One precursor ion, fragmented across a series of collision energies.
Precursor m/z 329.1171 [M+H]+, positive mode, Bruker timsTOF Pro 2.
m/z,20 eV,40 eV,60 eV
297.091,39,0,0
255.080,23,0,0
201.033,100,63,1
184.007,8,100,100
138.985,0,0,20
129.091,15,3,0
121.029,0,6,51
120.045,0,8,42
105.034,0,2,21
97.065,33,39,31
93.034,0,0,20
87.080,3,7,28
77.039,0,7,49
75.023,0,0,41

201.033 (C7H9N2O3S+) rules the low-energy spectrum, and 184.007 (C7H6NO3S+) rules the high-energy one.
Formula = C14H20N2O5S
Smiles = c1cc(C(=O)NC(C)(CC)CC(=O)OC)ccc1S(N)(=O)=O
